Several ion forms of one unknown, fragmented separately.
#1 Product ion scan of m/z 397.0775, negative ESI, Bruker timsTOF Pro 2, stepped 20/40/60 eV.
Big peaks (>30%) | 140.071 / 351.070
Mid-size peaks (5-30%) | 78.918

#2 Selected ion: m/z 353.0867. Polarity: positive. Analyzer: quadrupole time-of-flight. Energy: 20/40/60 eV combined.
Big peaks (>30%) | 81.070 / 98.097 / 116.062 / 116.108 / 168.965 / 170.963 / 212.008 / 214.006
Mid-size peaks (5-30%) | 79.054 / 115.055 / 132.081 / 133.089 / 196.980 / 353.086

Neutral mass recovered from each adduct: 352.0793 from 397.0775 as [M+HCOO]-; 352.0794 from 353.0867 as [M+H]+.
FORMULA: C16H21BrN2O2
FRAGMENTS: from the [M+H]+ precursor, 212.008 C9H11BrN+, 168.965 C7H6Br+, 116.108 C6H14NO+, 116.062 C9H8+, 98.097 C6H12N+
SMILES: c1cc(C2CC2NC(=O)NC2CCCCC2O)ccc1Br
